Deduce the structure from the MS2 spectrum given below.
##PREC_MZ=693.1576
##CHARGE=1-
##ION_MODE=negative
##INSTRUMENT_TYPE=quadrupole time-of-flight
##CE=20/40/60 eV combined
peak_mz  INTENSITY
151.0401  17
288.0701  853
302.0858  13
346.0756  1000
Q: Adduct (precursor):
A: [2M-H]-
Q: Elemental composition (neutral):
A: C17H17NO5S
Q: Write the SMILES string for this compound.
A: O=C(O)COc1cccc(C(=O)N2CCOC(c3ccsc3)C2)c1
Q: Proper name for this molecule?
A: 2-{3-[2-(thiophen-3-yl)morpholine-4-carbonyl]phenoxy}acetic acid
